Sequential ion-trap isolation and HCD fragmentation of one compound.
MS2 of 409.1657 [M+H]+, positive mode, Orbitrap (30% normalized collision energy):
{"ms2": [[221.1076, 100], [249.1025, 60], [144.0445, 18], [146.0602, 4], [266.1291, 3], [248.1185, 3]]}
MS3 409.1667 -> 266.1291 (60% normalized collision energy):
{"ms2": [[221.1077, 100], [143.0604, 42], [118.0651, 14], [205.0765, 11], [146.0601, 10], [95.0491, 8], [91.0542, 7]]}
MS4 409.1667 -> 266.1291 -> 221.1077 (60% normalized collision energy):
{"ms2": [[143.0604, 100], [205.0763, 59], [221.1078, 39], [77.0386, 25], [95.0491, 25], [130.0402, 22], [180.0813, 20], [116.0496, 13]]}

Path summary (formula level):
C25H21N4O2+ -(C9H5NO)-> C16H16N3O+ -(CH3NO)-> C15H13N2+
{"formula": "C25H20N4O2", "class": "Carboxylic acids and derivatives / Amino acids, peptides, and analogues", "smiles": "CN1C(=O)C(NC(=O)c2cc3ccccc3[nH]2)N=C(c2ccccc2)c2ccccc21", "name": "Devazepide"}
